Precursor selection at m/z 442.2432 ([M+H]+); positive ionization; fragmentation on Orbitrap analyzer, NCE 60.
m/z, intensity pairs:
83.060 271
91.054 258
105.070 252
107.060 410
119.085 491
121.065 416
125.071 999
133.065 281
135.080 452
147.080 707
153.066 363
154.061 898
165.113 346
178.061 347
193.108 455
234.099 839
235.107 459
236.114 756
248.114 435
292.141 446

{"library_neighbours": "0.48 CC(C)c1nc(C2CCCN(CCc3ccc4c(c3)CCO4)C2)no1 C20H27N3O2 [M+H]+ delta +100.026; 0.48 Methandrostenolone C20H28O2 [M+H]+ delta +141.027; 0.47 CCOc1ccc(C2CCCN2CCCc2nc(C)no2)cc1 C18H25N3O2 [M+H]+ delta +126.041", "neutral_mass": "441.2376", "formula": "C23H31N5O4", "rdbe": "11", "smiles": "Cc1ccc(C(C)C)c(OCC(O)Cn2c(N3CCCC3)nc3c2c(=O)[nH]c(=O)n3C)c1"}
